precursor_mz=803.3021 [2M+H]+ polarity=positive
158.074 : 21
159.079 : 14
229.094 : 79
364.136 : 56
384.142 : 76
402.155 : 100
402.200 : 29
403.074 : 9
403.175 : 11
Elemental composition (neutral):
C20H18F3N5O
Major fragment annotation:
384.142 C20H17F3N5+; 364.136 C20H16F2N5+
2D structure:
O=C(Nc1cc(C(F)(F)F)ccc1N1CCCC1)c1ncn(-c2ccccc2)n1
Which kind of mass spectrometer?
Bruker timsTOF Pro 2
Collision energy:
60 eV
CCS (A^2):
265.7
